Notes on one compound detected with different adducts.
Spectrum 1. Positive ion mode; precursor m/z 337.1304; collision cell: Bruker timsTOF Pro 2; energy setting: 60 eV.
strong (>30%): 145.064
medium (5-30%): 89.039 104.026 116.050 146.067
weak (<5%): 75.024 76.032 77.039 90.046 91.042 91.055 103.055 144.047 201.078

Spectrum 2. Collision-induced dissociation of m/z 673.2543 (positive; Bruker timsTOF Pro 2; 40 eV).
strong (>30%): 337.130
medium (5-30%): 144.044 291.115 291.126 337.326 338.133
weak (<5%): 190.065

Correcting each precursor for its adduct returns 336.1231 from 337.1304 as [M+H]+, 336.1235 from 673.2543 as [2M+H]+.
What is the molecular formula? C18H16N4O3. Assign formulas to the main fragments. from the [M+H]+ precursor, 144.047 C9H6NO+; 116.050 C8H6N+; 89.039 C7H5+; 77.039 C6H5+; 76.032 C6H4+. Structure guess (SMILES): O=C(NCC(C(=O)O)c1ccccc1)c1ccc(-n2ccnn2)cc1.
